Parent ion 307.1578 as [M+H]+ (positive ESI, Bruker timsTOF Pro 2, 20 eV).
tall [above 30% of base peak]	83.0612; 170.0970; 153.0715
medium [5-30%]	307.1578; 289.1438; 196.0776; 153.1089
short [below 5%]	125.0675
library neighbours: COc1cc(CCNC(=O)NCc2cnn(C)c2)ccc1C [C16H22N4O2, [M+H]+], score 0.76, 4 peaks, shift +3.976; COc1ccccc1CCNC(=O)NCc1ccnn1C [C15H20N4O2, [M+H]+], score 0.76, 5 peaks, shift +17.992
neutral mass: 306.1492
candidate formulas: C15H22N4OS (-3.0 ppm), C15H19FN4O2 (+4.3 ppm), C15H27FOS2 (+5.8 ppm), C10H20ClFN8 (+7.1 ppm), C10H17F3N8 (-7.5 ppm); 28 CHNOPSFCl formulas within 10 ppm
formula: C15H19FN4O2
fragments: 196.0776 C10H11FNO2+, 153.0715 C9H10FO+, 83.0612 C4H7N2+
smiles: CC(O)C(NC(=O)NCc1cnn(C)c1)c1ccccc1F
